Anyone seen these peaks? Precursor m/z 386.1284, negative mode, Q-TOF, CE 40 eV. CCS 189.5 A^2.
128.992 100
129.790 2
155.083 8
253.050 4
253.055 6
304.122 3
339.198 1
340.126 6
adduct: [M+HCOO]-
formula: C16H21ClFN3O2
groups: tertiary amine, urea, benzene ring, morpholine, pyrrolidine, aryl fluoride, aryl chloride
smiles: CN1CCC(NC(=O)N2CCOCC2)C1c1ccc(Cl)c(F)c1
